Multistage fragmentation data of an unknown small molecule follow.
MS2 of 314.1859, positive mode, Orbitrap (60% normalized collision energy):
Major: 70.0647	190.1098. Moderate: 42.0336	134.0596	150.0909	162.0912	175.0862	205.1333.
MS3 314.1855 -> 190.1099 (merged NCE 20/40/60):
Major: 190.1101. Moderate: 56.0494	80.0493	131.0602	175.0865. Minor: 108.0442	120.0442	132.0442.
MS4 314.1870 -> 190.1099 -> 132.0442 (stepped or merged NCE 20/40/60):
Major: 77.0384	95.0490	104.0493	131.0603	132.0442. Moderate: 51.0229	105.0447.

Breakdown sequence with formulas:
C18H24N3O2+ -(C7H10NO)-> C11H14N2O+ -(C3H8N)-> C8H6NO+
{"adduct": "[M+H]+", "formula": "C18H23N3O2", "smiles": "COc1ccccc1N1CCN(Cc2cc(C3CC3)on2)CC1"}
